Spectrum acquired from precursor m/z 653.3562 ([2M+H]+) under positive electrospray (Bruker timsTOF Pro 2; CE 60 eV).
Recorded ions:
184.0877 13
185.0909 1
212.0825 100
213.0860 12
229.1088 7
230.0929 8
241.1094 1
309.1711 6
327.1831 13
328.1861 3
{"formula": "C18H22N4O2", "smiles": "Cc1ccc(Nc2cccc(C(=O)NCC(O)C3CCC3)c2)nn1"}
